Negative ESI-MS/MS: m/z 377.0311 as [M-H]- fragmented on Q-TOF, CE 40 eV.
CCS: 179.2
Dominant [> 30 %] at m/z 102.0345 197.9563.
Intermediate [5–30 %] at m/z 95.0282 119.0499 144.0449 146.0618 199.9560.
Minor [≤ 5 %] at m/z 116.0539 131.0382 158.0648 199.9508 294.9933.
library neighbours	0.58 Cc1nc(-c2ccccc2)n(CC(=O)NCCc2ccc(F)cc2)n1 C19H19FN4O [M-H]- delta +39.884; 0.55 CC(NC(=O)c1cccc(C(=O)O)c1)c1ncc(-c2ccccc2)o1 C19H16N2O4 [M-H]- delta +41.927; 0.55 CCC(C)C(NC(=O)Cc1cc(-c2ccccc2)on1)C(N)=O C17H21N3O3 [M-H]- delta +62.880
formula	C17H16BrFN2O2
precursor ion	C17H15BrFN2O2-
smiles	O=C(CCNC(=O)c1ccc(Br)cc1)NCc1ccccc1F
name	3-[(4-bromophenyl)formamido]-N-[(2-fluorophenyl)methyl]propanamide
